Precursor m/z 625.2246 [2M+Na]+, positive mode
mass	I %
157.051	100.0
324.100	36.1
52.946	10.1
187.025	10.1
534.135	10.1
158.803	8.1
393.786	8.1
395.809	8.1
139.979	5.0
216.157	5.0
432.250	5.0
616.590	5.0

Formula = C14H15N5O3
Smiles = COCC(NC(=O)Nc1nnc2ccccn12)c1ccco1
Instrument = Bruker timsTOF Pro 2
Collision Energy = 60 eV
Ccs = 252.2
